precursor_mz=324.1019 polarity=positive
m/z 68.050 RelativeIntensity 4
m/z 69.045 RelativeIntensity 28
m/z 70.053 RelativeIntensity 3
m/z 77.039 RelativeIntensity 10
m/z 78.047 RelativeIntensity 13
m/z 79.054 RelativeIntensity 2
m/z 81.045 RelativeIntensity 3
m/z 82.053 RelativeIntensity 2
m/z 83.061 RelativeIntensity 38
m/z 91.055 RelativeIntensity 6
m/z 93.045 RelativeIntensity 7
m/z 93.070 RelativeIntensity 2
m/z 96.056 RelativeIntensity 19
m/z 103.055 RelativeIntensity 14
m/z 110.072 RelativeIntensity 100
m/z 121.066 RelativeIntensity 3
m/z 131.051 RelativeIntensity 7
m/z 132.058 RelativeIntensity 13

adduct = [M+H]+
candidate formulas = C8H16F3N3O7 (+1.8 ppm), C14H17N3O4S (+2.0 ppm), C9H15ClF5N5 (+3.1 ppm), C12H20ClFN3O2P (-6.0 ppm), C11H21N3O4S2 (-8.4 ppm); 65 CHNOPSFCl formulas within 10 ppm
formula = C14H17N3O4S
smiles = CCc1ccc(S(=O)(=O)N(C)c2cnn(C)c2)cc1C(=O)O
instrument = Bruker timsTOF Pro 2
collision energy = 60 eV
ccs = 171.6
